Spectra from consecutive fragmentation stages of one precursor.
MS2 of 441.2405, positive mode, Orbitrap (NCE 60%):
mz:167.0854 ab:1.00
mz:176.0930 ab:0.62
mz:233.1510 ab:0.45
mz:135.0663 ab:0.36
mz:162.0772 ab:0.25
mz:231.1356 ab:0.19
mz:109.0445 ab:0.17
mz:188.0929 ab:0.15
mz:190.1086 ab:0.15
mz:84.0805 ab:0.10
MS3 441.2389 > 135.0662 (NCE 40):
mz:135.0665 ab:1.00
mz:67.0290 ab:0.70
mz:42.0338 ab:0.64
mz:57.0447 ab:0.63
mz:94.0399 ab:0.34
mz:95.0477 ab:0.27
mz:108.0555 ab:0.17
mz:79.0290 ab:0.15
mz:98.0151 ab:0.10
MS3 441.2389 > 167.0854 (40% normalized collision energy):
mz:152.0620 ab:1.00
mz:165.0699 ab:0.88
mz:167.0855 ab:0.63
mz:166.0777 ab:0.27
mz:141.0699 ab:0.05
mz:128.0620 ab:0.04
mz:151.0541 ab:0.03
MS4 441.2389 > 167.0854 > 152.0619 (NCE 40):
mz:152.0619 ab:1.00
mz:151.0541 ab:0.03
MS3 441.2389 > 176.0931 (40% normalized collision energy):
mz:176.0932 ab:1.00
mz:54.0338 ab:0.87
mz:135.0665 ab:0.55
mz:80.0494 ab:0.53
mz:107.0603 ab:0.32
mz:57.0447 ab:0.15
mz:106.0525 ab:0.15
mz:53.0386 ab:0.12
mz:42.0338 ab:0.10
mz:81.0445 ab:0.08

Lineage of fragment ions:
C26H29N6O+ -(C20H22N2O)-> C6H7N4+
C26H29N6O+ -(C13H18N6O)-> C13H11+ -(CH3)-> C12H8+
C26H29N6O+ -(C18H19NO)-> C8H10N5+
{"adduct": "[M+H]+", "formula": "C26H28N6O", "smiles": "Cc1nnc2ccc(N3CCCN(C(=O)CC(c4ccccc4)c4ccccc4)CC3)nn12"}
